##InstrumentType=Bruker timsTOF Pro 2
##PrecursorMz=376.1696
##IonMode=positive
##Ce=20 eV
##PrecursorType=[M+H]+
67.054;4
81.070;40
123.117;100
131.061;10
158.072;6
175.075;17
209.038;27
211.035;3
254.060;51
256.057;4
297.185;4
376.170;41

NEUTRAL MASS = 375.1617
FORMULA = C19H25N3O3S
FRAGMENTS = 131.061 C8H7N2+, 123.117 C9H15+, 81.070 C6H9+
SMILES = CC(NC(=O)CN(c1cccc(C#N)c1)S(C)(=O)=O)C1CC2CCC1C2
